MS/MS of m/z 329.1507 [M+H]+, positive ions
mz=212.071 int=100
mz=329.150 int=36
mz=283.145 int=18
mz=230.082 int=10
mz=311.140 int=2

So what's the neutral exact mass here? 328.1423
What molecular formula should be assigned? C18H20N2O4
Assign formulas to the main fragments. 283.145 C17H19N2O2+; 230.082 C13H12NO3+; 212.071 C13H10NO2+
Inferred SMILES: C(=O)(O)C(NC(=O)c1cccc(OCc2cccnc2)c1)C(C)C
Which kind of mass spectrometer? Bruker timsTOF Pro 2
Energy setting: 20 eV
CCS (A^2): 173.0
